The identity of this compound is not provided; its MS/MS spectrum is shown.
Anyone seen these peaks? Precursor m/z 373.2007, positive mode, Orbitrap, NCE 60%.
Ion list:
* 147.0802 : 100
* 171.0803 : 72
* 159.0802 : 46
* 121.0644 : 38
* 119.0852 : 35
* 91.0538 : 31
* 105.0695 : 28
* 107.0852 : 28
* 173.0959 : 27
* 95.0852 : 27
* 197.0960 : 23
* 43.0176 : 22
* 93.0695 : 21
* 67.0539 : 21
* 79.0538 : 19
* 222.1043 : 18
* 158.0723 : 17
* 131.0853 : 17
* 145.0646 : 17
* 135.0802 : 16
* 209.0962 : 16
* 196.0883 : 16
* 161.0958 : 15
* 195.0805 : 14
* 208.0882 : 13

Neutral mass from [M+H]+: 373.2007 - 1.0073 = 372.1934 Da.
Within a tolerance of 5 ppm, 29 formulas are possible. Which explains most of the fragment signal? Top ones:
C22H28O5 -0.7 ppm, 100%
C23H29FOS +3.0 ppm, 100%
C13H22F2N10O -3.2 ppm, 100%
C23H24N4O -4.3 ppm, 100%
Parsimony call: C22H28O5 (-0.7 ppm, RDBE 9) beats C23H24N4O, which covers the fragments equally but needs more heteroatom kinds.
Explaining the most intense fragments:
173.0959 C12H13O+, loss of C10H16O4
171.0803 C12H11O+, loss of C10H18O4
159.0802 C11H11O+, loss of C11H18O4
147.0802 C10H11O+, loss of C12H18O4
121.0644 C8H9O+, loss of C14H20O4
119.0852 C9H11+, loss of C13H18O5
107.0852 C8H11+, loss of C14H18O5
105.0695 C8H9+, loss of C14H20O5
91.0538 C7H7+, loss of C15H22O5
Observed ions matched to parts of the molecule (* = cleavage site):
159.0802 *C1CCC2=CC(=O)C=CC2(C)C1*
121.0644 *CC1=CC(=O)C=CC1(*)C
Compound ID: meprednisone; molecular formula C22H28O5; SMILES CC1CC2C3CCC4=CC(=O)C=CC4(C)C3C(=O)CC2(C)C1(O)C(=O)CO
Class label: Steroids and steroid derivatives / Hydroxysteroids
